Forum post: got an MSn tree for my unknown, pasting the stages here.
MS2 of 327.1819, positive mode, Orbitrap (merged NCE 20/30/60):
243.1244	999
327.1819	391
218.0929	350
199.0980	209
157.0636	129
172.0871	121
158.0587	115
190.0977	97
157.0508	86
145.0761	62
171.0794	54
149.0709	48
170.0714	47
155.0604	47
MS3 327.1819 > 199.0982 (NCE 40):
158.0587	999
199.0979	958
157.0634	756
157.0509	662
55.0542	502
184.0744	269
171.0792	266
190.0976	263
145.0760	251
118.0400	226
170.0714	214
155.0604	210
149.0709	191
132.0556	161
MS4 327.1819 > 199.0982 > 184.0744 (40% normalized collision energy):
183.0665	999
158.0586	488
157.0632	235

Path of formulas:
C18H23N4O2+ -(C7H12O2)-> C11H11N4+ -(CH3)-> C10H8N4+
ADDUCT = [M+H]+
FORMULA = C18H22N4O2
SMILES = O=C(c1ccnc2nc(CC3CC3)[nH]c12)N1CCOCC12CCC2
